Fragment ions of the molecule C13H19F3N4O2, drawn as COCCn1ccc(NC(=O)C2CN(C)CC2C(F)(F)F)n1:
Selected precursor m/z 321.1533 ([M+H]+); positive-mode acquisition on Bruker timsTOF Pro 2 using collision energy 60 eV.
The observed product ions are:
medium [5–30 %]: [150.054 [C6H7F3N+] / 130.047 / 137.022 [C5H4F3O+] / 82.066 [C5H8N+] / 110.072 / 132.062 [C6H8F2N+] / 182.053 / 180.065 [C7H9F3NO+] / 80.051 / 81.058 / 103.036 [C5H5F2+] / 93.046 / 162.052 [C7H7F3N+] / 202.059 [C8H7F3N3+] / 84.057 [C3H6N3+]]
strong [> 30 %]: [152.069 [C6H9F3N+] / 112.057 / 109.027 [C4H4F3+] / 89.021 [C4H3F2+]]
